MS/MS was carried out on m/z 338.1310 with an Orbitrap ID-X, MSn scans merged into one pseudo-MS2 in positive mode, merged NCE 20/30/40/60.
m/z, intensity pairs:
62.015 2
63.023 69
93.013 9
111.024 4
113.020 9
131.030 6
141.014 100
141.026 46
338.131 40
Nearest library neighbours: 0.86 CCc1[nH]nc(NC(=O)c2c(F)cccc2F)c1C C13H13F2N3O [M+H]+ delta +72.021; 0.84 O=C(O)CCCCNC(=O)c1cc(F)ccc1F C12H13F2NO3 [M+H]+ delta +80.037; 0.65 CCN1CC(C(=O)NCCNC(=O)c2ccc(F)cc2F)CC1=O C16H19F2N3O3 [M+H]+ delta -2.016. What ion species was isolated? [M+H]+. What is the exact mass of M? 337.1238. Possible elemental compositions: C16H17F2N3O3 (-0.2 ppm), C13H22Cl2FN5 (+0.3 ppm), C10H19N5O8 (+1.1 ppm); 30 CHNOPSFCl formulas within 5 ppm. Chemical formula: C16H17F2N3O3. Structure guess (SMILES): C1CC2(CCN1C(=O)c1c(F)cccc1F)C(=O)N(C)C(=O)N2C.
